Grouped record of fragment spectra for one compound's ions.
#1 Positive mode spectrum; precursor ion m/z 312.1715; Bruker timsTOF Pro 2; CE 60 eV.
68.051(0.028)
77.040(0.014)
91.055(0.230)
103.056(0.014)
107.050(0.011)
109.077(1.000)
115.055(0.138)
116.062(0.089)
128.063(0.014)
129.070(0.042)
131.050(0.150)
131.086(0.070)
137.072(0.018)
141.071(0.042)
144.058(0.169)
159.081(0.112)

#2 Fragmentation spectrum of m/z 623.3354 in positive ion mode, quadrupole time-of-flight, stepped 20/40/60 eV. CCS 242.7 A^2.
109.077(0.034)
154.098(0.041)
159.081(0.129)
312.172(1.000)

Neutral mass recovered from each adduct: 311.1642 from 312.1715 as [M+H]+, 311.1641 from 623.3354 as [2M+H]+.
{"formula": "C18H21N3O2", "fragments": "from the [2M+H]+ precursor, 312.172 C18H22N3O2+, 159.081 C11H11O+, 154.098 C7H12N3O+, 109.077 C6H9N2+", "smiles": "Cc1n[nH]c(C)c1CC(=O)NC(C)c1oc2ccccc2c1C"}
